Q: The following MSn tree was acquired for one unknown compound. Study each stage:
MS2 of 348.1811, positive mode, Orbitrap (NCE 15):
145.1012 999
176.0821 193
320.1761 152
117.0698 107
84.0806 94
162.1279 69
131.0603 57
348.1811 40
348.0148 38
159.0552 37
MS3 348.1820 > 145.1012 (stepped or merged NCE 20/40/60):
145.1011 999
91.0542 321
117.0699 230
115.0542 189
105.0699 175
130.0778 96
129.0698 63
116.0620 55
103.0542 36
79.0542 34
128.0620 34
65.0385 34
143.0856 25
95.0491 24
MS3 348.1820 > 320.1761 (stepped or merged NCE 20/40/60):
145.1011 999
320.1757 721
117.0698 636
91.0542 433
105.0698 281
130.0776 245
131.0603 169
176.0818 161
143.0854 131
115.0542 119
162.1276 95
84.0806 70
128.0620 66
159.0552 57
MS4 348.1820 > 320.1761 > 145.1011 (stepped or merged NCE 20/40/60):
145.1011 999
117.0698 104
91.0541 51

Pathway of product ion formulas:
C20H22N5O+ -(C9H9N5O)-> C11H13+
C20H22N5O+ -(N2)-> C20H22N3O+ -(C9H9N3O)-> C11H13+
Which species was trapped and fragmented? [M+H]+. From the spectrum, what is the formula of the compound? C20H21N5O. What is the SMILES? CC1(c2ccccc2)CC(NC(=O)Cc2ccc(-n3cnnn3)cc2)C1.
